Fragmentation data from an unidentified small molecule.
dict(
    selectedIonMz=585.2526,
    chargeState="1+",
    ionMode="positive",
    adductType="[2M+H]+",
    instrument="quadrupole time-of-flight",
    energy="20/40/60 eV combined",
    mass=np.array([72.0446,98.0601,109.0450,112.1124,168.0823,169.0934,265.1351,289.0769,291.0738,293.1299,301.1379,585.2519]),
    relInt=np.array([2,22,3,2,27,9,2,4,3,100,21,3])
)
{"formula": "C15H17FN2O3", "name": "(6R)-6-(6-fluoro-2,3,4,5-tetrahydro-1,4-benzoxazepine-4-carbonyl)piperidin-2-one", "smiles": "O=C1CCCC(C(=O)N2CCOc3cccc(F)c3C2)N1"}
